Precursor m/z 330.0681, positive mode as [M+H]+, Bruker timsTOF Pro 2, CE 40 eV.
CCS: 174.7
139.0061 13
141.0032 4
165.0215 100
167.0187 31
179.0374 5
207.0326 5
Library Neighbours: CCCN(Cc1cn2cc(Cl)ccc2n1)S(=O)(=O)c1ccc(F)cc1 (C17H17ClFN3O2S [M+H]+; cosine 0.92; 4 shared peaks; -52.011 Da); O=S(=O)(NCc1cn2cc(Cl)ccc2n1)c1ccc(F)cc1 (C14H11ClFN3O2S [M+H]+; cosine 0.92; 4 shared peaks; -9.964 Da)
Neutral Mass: 329.0601
Formula: C13H16ClN3O3S
Fragments: 165.0215 C8H6ClN2+
Smiles: CC(C)NC(=O)CS(=O)(=O)Cc1cn2cc(Cl)ccc2n1
